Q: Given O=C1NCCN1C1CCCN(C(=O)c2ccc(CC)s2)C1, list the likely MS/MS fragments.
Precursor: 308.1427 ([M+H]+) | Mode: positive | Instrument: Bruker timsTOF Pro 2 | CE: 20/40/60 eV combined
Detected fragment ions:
m/z (Th)   Abundance
---------------------
308.1431   0.25
196.1085   0.30
141.0182   0.06
139.0218   1.00
123.9981   0.11
111.0268   0.04
96.0030    0.09
77.0388    0.04
